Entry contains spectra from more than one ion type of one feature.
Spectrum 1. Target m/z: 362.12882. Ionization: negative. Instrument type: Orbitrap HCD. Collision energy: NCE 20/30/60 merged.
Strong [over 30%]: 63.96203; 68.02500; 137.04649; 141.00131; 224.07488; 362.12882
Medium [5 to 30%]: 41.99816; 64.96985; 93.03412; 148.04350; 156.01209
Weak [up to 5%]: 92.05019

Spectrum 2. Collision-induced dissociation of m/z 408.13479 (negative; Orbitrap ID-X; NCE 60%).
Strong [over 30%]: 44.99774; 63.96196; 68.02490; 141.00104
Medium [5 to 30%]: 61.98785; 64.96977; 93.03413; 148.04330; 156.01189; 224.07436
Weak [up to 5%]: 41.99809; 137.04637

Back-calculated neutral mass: 363.1361 from 362.12882 as [M-H]-, 363.1366 from 408.13479 as [M+HCOO]-.
formula	C16H21N5O3S
fragments	from the [M-H]- precursor, 224.07488 C11H14NO2S-; 141.00131 C6H5O2S-; 137.04649 C5H5N4O-; 68.02500 C2H2N3-; 63.96203 O2S-
smiles	O=C(NCCn1cncn1)c1ccccc1S(=O)(=O)N1CCCCC1
